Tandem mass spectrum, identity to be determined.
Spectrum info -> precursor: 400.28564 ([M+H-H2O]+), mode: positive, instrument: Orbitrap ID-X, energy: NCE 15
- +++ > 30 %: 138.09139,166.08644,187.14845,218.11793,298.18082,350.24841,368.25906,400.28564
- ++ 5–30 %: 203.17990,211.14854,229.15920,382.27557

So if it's [M+H-H2O]+, the molecule itself is 400.28564 + 17.0033 = 417.2889 Da.
Considering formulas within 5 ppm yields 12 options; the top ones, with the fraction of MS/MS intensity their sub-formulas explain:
C18H39N7O2S +0.8 ppm, 64%
C25H39NO4 +2.4 ppm, 83%
C19H40N5O3P +4.9 ppm, 70%
m/z 382.27557 unexplained by C19H40N5O3P; explained by C25H39NO4 as C25H36NO2+.
C25H39NO4 accounts for the largest share of fragment intensity and is selected (+2.4 ppm, RDBE 7).
Identify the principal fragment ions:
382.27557 C25H36NO2+, loss of water (H2O)
368.25906 C24H34NO2+, loss of methanol (CH4O)
350.24841 C24H32NO+, loss of CH6O2
298.18082 C19H24NO2+, loss of C6H14O
229.15920 C16H21O+, loss of C9H17NO2
218.11793 C13H16NO2+, loss of C12H22O
Q: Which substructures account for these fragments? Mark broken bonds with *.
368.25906 *C1CCCC(C)=CC2C=C(C)C(C)C3C(CC(C)C)NC(=O)C23C(=O)CC1*
All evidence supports C25H39NO4 with the connectivity COC1CC(=O)C23C(=O)NC(CC(C)C)C2C(C)C(C)=CC3C=C(C)CCCC1O.
